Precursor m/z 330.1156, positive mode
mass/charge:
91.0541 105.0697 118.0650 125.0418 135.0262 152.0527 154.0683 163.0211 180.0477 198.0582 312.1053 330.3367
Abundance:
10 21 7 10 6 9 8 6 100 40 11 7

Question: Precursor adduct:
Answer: [M+H]+
Question: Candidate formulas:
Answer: C16H21F2NS2 (-0.1 ppm), C18H19NO3S (-0.7 ppm), C12H18F3NO6 (-0.9 ppm), C11H13F6N5 (+2.5 ppm), C15H17F2NO5 (+2.6 ppm); 28 CHNOPSFCl formulas within 5 ppm
Question: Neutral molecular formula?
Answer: C18H19NO3S
Question: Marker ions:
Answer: 91.0541 = benzyl/tropylium
Question: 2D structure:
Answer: O=C(CCc1ccccc1)Nc1sc2c(c1C(=O)O)CCCC2
Question: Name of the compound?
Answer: 2-[(3-phenylpropanoyl)amino]-4,5,6,7-tetrahydro-1-benzothiophene-3-carboxylic acid
Question: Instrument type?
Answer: Orbitrap ID-X
Question: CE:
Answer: stepped or merged NCE 20/30/60
